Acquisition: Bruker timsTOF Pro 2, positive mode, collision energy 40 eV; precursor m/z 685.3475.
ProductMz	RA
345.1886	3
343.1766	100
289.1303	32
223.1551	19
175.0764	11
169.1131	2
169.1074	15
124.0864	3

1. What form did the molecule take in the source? [2M+H]+
2. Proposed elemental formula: C18H22N4O3
3. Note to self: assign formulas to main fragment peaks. 343.1766 C18H23N4O3+, 289.1303 C14H17N4O3+, 175.0764 C11H11O2+, 169.1074 C7H13N4O+
4. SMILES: O=C(c1ccccc1OCC1CC1)N1CCC(O)(Cn2ccnn2)C1
5. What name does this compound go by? 1-[2-(cyclopropylmethoxy)benzoyl]-3-[(1H-1,2,3-triazol-1-yl)methyl]pyrrolidin-3-ol
